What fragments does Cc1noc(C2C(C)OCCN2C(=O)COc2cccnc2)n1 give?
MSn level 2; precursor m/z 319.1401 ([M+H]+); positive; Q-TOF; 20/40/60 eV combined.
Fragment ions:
mz:78.0344; h:7; id:C5H4N+ | mz:84.0450; h:3; id:C4H6NO+ | mz:96.0451; h:6; id:C5H6NO+ | mz:98.0604; h:3; id:C5H8NO+ | mz:99.0683; h:3 | mz:100.0762; h:5; id:C5H10NO+ | mz:108.0455; h:4; id:C6H6NO+ | mz:111.0559; h:4; id:C5H7N2O+ | mz:112.0765; h:9; id:C6H10NO+ | mz:125.0719; h:3; id:C6H9N2O+ | mz:139.0513; h:5; id:C6H7N2O2+ | mz:141.0793; h:11 | mz:180.0775; h:4; id:C8H10N3O2+ | mz:224.1037; h:16; id:C10H14N3O3+ | mz:235.1084; h:16; id:C12H15N2O3+ | mz:319.1405; h:100; id:C15H19N4O4+
